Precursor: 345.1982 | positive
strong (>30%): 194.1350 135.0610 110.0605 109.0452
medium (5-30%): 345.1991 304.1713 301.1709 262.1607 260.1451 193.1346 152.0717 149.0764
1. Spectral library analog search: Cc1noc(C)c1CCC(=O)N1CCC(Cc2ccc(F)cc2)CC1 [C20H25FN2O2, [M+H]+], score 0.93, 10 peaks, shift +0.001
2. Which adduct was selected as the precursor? [M+H]+
3. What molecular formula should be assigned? C20H25FN2O2
4. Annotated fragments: 194.1350 C12H17FN+; 110.0605 C6H8NO+; 109.0452 C7H6F+
5. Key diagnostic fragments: 109.0452 = fluorobenzyl
6. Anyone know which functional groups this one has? amide; benzene ring; piperidine; aryl fluoride
7. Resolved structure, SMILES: c1(C)onc(C)c1CCC(=O)N1CCCCC1Cc1ccc(F)cc1
8. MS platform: Bruker timsTOF Pro 2
9. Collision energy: 40 eV
10. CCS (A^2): 172.2
